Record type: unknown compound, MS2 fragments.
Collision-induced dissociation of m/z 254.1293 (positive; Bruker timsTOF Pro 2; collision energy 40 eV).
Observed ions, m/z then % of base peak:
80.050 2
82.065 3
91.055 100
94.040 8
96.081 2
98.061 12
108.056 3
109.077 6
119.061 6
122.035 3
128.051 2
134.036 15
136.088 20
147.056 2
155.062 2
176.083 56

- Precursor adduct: [M+H]+
- From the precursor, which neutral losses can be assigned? C6H6 (benzene) to 176.083
- What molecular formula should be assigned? C15H15N3O
- Predicted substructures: nitrile, benzene ring, pyrrolidine
- Translate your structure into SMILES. N#Cc1nc(Cc2ccccc2)oc1N1CCCC1
- Can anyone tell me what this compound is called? 2-benzyl-5-(pyrrolidin-1-yl)-1,3-oxazole-4-carbonitrile
